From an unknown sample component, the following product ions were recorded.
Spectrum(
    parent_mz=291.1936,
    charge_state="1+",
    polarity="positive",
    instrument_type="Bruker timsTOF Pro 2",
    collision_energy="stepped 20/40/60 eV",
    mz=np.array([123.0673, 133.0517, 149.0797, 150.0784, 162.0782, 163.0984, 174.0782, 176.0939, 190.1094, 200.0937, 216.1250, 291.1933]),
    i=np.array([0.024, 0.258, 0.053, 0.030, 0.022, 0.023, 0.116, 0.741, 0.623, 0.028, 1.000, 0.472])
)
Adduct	[M+H]+
Precursor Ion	C14H23N6O+
Fragments	216.1250 C11H14N5+; 190.1094 C9H12N5+; 176.0939 C8H10N5+
Formula	C14H22N6O
Groups	methoxy; tertiary amine; aniline nitrogen; piperazine; pyrazole; pyrimidine
Smiles	COCCN1CCN(c2ncnc3c2cnn3C)CC1C
